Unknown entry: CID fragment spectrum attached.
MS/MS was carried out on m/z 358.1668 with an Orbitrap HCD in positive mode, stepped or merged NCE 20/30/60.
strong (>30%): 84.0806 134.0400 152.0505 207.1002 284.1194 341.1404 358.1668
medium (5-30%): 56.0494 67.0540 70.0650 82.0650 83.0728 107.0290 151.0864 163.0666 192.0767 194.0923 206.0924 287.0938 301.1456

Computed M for [M+H]+: 358.1668 - 1.0073 = 357.1595
Neutral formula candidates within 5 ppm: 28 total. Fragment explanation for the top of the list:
C18H28FNOS2 -0.3 ppm, 76%
C13H21ClFN9 +0.8 ppm, 66%
C18H20FN5O2 -1.6 ppm, 100%
C19H24N3O2P -3.1 ppm, 61%
C15H21F2N5O3 -4.8 ppm, 72%
Note: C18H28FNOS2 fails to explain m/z 207.1002, but C18H20FN5O2 accounts for it as C10H13N3O2+.
Top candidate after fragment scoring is C18H20FN5O2 at -1.6 ppm with RDBE 11.
Key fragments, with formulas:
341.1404 C18H18FN4O2+, loss of ammonia (H3N)
284.1194 C16H15FN3O+, loss of C2H6N2O
207.1002 C10H13N3O2+, loss of C8H8FN2
206.0924 C10H12N3O2+, loss of C8H9FN2
194.0923 C9H12N3O2+, loss of C9H9FN2
134.0400 C8H5FN+, loss of C10H16N4O2
107.0290 C7H4F+, loss of C11H17N5O2
84.0806 C5H10N+, loss of C13H11FN4O2; tetrahydropyridinium (piperidine type)
82.0650 C5H8N+, loss of C13H13FN4O2
Name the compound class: Benzenoids > Benzene and substituted derivatives > Benzonitriles
It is Trelagliptin, C18H20FN5O2; SMILES string c1c(F)ccc(C#N)c1Cn1c(N2CCCC(N)C2)cc(=O)n(C)c1=O.
